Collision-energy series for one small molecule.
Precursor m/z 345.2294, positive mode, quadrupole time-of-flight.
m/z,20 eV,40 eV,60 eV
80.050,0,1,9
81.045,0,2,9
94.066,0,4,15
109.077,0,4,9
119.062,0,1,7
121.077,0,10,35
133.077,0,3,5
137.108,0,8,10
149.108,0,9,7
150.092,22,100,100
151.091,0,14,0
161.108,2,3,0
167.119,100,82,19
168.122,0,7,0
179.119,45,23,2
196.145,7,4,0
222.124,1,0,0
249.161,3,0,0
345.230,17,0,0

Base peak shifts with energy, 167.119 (C9H15N2O+) first, then 150.092 (C9H12NO+) at the top of the ramp.
Q: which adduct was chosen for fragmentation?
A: [M+H]+
Q: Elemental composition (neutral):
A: C19H28N4O2
Q: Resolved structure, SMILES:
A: c1(C2OCCC2CNC(=O)c2cc(CC(C)C)c[nH]2)ccnn1CC
